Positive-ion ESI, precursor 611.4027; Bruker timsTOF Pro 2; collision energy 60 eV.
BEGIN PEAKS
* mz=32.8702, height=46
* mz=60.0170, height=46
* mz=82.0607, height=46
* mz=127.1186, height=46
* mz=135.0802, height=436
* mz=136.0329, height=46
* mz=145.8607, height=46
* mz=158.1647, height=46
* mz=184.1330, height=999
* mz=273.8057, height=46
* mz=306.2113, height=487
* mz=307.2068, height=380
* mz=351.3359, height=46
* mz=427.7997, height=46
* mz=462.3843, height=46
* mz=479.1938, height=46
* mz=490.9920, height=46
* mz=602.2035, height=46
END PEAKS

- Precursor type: [2M+H]+
- Neutral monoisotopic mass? 305.1991
- Formula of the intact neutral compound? C18H27NO3
- What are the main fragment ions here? 184.1330 C10H18NO2+, 135.0802 C9H11O+
- Putative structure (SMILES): Cc1ccc(C)c(OCCN2CCCC(CC(=O)O)CC2)c1
